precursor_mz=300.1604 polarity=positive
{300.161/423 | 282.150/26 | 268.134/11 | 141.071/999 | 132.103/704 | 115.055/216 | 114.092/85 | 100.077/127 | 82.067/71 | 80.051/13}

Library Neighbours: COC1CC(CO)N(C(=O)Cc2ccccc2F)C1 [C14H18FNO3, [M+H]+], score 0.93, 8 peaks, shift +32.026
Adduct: [M+H]+
Neutral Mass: 299.1521
Candidate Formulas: C18H21NO3 (+3.3 ppm), C9H26N5O2PS (-4.5 ppm), C8H19F2N7O3 (+4.6 ppm); 24 CHNOPSFCl formulas within 10 ppm
Formula: C18H21NO3
Groups: amide, alcohol, methoxy, benzene ring, pyrrolidine
Smiles: COC1CC(CO)N(C(=O)Cc2cccc3ccccc23)C1
Instrument: Bruker timsTOF Pro 2
Collision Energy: stepped 20/40/60 eV
Ccs: 168.9
